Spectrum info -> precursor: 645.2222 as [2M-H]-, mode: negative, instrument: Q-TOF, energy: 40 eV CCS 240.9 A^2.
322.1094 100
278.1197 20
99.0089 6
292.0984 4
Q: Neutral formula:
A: C19H17NO4
Q: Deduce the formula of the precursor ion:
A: C38H33N2O8-
Q: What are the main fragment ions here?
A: 322.1094 C19H16NO4-; 292.0984 C18H14NO3-; 278.1197 C18H16NO2-; 99.0089 C4H3O3-
Q: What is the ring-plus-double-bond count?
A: 12
Q: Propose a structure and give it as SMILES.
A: O=C(O)C1CC(=O)N(c2cccc(-c3ccc4c(c3)CCO4)c2)C1
Q: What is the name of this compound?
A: 1-[3-(2,3-dihydro-1-benzofuran-5-yl)phenyl]-5-oxopyrrolidine-3-carboxylic acid
